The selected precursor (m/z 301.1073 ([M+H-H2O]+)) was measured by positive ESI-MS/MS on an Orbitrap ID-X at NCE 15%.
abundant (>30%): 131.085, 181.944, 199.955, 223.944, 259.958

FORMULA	C17H18O6
RDBE	9
CLASS	Pyrans / Pyranones and derivatives
GROUPS	alcohol, benzene ring
SMILES	O=c1cc(CCc2ccccc2)oc2c1C(O)C(O)C(O)C2O
NAME	Agarotetrol
